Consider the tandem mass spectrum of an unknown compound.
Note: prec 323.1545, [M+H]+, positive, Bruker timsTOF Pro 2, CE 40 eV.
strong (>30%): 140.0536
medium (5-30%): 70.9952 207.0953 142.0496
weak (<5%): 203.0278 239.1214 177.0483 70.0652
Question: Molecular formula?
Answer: C15H22N4O2S
Question: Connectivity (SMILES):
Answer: COC1CC(c2nc(C)no2)N(Cc2csc(C(C)C)n2)C1
